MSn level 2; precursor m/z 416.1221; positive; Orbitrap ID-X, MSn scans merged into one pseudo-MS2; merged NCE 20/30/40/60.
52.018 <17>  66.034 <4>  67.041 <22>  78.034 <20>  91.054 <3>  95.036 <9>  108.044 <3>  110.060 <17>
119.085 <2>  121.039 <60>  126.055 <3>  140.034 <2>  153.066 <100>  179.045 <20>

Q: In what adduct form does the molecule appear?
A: [M+H]+
Q: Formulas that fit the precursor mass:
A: C21H16F3N3O3 (+1.1 ppm), C12H26F4N3O2PS2 (+1.9 ppm), C10H24F2N3O10P (-4.6 ppm), C14H13F4N9O2 (+4.8 ppm); 97 CHNOPSFCl formulas within 5 ppm
Q: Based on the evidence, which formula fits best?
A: C21H16F3N3O3
Q: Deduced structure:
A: COc1ccncc1C(=O)NC(=O)Nc1ccc(-c2ccccc2)c(C(F)(F)F)c1
Q: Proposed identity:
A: S1P1 Agonist III
